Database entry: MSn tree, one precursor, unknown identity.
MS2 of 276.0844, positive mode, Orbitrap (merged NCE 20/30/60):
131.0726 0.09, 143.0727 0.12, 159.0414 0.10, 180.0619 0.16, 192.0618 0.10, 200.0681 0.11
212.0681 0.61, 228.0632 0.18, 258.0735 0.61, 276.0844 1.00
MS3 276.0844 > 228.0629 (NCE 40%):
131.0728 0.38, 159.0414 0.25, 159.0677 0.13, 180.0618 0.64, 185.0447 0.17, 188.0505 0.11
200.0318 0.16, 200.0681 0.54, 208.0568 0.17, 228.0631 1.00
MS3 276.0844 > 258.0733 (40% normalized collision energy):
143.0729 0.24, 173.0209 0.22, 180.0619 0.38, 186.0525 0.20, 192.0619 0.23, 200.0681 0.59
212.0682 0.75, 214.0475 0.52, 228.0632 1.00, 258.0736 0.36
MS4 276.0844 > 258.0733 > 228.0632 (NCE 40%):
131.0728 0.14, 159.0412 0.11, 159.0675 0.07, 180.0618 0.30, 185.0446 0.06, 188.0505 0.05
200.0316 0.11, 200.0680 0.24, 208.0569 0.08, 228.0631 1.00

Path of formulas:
C12H13F3NO3+ -(CH4O2)-> C11H9F3NO+
C12H13F3NO3+ -(H2O)-> C12H11F3NO2+ -(CH2O)-> C11H9F3NO+
adduct: [M+H]+
formula: C12H12F3NO3
smiles: O=C(O)c1cc(C(F)(F)F)ccc1N1CCOCC1
